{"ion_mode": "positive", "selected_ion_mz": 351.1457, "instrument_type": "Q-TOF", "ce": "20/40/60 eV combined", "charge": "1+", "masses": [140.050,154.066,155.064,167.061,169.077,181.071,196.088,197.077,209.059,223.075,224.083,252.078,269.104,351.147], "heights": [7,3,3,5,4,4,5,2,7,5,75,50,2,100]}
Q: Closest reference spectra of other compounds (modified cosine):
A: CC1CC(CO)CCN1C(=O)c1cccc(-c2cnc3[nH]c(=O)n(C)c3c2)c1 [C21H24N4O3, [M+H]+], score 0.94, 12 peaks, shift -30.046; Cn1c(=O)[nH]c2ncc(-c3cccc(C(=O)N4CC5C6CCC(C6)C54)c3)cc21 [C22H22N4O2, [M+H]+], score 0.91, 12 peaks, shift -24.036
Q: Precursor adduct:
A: [M+H]+
Q: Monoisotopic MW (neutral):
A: 350.1379
Q: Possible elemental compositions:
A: C13H24Cl2N6O (-1.3 ppm), C19H18N4O3 (+1.5 ppm), C14H24F2N4S2 (-7.5 ppm), C11H25F2N2O6P (-9.7 ppm); 76 CHNOPSFCl formulas within 10 ppm
Q: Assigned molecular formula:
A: C19H18N4O3
Q: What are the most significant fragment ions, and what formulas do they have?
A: 252.078 C14H10N3O2+; 224.083 C13H10N3O+; 196.088 C12H10N3+; 140.050 C10H6N+
Q: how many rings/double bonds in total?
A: 13
Q: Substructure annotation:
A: amide, benzene ring, pyridine, imidazole
Q: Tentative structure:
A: Cn1c(=O)[nH]c2ncc(-c3cccc(C(=O)NC4C5COCC54)c3)cc21
Q: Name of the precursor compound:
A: 3-{1-methyl-2-oxo-1H,2H,3H-imidazo[4,5-b]pyridin-6-yl}-N-[(1R,5S,6R)-3-oxabicyclo[3.1.0]hexan-6-yl]benzamide
